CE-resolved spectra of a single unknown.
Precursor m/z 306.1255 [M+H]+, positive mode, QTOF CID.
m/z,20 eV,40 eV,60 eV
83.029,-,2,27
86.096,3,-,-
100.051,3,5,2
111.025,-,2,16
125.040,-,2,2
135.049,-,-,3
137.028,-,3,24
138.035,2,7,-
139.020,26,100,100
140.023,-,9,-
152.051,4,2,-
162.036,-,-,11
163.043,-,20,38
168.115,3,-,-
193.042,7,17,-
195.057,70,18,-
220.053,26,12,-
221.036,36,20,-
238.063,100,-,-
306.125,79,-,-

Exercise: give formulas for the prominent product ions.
238.063 C10H9FN3O3+, 221.036 C10H6FN2O3+, 220.053 C10H7FN3O2+, 195.057 C9H8FN2O2+, 193.042 C9H6FN2O2+, 162.036 C9H5FNO+, 111.025 C6H4FO+, 83.029 C5H4F+
Predicted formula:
C15H16FN3O3
Structure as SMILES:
O=C(Cc1noc(-c2ccc(O)cc2F)n1)NC1CCCC1
Putative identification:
N-cyclopentyl-2-[5-(2-fluoro-4-hydroxyphenyl)-1,2,4-oxadiazol-3-yl]acetamide
